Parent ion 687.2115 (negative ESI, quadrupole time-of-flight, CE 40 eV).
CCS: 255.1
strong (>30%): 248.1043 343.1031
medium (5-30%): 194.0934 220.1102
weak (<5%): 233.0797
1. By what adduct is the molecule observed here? [2M-H]-
2. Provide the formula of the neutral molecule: C14H15F3N4O3
3. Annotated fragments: 194.0934 C9H12N3O2-
4. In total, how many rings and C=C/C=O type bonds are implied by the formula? 8
5. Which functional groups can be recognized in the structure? amide; pyrazole; trifluoromethyl
6. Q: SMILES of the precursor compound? CC1Cc2c(C(=O)NCc3cc(C(F)(F)F)no3)n[nH]c2C(C)O1
